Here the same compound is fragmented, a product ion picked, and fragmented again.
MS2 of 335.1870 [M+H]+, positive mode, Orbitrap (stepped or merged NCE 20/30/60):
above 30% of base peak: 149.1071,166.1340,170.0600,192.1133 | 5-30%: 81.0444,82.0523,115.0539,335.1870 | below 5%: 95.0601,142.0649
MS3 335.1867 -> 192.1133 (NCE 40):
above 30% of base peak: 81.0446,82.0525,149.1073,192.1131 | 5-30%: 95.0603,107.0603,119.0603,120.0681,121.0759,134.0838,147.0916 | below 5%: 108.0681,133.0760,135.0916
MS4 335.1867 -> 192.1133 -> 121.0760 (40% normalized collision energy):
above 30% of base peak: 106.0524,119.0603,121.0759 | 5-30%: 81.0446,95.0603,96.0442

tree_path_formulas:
C20H23N4O+ -(C10H9N)-> C10H14N3O+ -(C3H5NO)-> C7H9N2+
Deduce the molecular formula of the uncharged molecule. C20H22N4O. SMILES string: O=C(c1ccc(-c2ccccc2)[nH]1)N1CCC(Cc2ncc[nH]2)CC1.
